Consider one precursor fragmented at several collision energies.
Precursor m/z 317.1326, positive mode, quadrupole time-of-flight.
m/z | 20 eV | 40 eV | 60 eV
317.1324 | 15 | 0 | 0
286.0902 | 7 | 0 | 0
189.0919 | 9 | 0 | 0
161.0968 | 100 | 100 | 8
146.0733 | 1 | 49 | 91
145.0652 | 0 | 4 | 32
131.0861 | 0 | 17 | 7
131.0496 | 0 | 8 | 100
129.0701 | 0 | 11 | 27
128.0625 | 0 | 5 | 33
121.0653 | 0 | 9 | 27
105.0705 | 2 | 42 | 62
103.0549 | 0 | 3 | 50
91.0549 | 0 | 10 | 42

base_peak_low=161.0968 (C11H13O+); base_peak_high=131.0496 (C9H7O+)
Q: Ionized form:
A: [M+H]+
Q: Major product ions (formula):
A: 161.0968 C11H13O+, 146.0733 C10H10O+, 145.0652 C10H9O+, 131.0861 C10H11+, 131.0496 C9H7O+, 129.0701 C10H9+, 128.0625 C10H8+, 121.0653 C8H9O+
Q: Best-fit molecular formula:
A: C17H20N2O2S
Q: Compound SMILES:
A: c1(OC)cc(C2(C(=O)N(C)Cc3cscn3)CC2)ccc1C
